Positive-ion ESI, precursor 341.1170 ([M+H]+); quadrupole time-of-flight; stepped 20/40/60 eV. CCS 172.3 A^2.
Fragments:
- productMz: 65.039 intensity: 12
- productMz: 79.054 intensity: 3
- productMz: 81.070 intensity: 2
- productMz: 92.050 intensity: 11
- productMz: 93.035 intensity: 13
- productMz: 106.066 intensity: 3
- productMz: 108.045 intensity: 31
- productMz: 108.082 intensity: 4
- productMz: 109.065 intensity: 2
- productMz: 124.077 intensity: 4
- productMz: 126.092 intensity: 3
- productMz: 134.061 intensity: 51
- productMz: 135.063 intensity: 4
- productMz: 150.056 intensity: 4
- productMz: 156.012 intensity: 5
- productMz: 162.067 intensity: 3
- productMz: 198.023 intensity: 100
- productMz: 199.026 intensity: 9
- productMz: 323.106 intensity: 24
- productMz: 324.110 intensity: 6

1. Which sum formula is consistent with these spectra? C15H20N2O5S
2. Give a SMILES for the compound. CC(=O)Nc1ccc(S(=O)(=O)N2CCCC2CCC(=O)O)cc1
